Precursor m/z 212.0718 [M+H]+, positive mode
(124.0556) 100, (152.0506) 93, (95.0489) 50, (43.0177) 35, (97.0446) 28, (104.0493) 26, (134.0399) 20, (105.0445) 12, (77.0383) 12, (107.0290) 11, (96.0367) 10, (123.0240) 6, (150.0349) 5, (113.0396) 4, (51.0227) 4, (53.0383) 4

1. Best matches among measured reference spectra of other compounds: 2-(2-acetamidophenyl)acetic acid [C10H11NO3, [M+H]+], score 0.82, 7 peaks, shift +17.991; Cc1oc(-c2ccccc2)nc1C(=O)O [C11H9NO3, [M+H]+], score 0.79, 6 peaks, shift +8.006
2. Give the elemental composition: C10H10FNO3
3. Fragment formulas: 152.0506 C8H7FNO+; 124.0556 C7H7FN+; 95.0489 C6H7O+
4. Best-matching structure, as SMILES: CC(=O)N(C)c1c(F)cccc1C(=O)O
5. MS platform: Orbitrap ID-X
6. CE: NCE 60
